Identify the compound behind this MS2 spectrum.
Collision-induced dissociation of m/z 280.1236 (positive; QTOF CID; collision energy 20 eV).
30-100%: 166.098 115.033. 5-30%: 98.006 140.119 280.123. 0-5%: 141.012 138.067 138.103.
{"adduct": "[M+H]+", "formula": "C12H17N5OS", "smiles": "CCn1nc(C)c(NC(=O)NCc2nccs2)c1C"}
